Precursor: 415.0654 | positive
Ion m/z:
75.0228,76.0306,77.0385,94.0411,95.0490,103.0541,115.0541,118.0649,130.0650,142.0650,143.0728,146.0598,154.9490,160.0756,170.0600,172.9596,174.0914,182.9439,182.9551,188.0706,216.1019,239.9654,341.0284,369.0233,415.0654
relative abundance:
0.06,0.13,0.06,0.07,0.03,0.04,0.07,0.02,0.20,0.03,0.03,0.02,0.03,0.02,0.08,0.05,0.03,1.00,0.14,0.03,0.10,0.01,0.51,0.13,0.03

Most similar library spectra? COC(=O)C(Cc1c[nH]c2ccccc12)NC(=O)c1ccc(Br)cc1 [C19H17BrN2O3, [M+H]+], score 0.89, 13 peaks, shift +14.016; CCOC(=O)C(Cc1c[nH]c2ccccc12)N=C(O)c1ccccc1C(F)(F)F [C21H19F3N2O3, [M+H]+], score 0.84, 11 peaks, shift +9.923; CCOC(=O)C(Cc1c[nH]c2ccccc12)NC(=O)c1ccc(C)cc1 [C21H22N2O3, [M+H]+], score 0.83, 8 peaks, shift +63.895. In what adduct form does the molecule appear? [M+H]+. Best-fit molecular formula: C20H19BrN2O3. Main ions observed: 341.0284 C17H14BrN2O+; 182.9439 C7H4BrO+; 130.0650 C9H8N+. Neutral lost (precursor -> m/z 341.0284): C3H6O2. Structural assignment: CCOC(=O)C(Cc1c[nH]c2ccccc12)NC(=O)c1ccccc1Br. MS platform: Orbitrap ID-X, MSn scans merged into one pseudo-MS2. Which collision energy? NCE 15/20/40/60 merged.
